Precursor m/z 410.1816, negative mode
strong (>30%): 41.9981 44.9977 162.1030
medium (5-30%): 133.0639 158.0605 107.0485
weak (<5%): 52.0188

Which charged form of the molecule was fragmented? [M+HCOO]-
Anyone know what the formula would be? C20H23N5O2
Composition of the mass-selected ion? C21H24N5O4-
For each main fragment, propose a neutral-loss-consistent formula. 162.1030 C9H12N3-, 133.0639 C7H7N3-, 41.9981 CNO-
Substructures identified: lactam, urea, benzene ring, pyridine, pyrrolidine
Structural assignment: C1(=O)CC(NC(=O)Nc2ccc(N3CCCC3)nc2)CN1c1ccccc1
Instrument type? Orbitrap ID-X
Which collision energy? NCE 60
